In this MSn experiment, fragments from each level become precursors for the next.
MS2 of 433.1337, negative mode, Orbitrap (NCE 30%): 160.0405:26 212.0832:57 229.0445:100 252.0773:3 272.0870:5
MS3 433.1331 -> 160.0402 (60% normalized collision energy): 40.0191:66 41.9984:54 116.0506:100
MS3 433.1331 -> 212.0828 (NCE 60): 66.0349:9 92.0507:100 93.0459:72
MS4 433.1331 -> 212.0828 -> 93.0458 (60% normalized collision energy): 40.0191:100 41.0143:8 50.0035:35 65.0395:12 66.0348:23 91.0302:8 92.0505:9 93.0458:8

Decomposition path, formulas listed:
C23H21N4O3S- -(C14H15N3OS)-> C9H6NO2-
1. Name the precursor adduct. [M-H]-
2. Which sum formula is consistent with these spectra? C23H22N4O3S
3. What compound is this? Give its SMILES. O=C(CNC(=O)c1ccccc1)NCCSc1ccc(C(=O)Nc2ccccc2)cn1
4. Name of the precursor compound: N-PHENYL-6-({2-[2-(PHENYLFORMAMIDO)ACETAMIDO]ETHYL}SULFANYL)PYRIDINE-3-CARBOXAMIDE
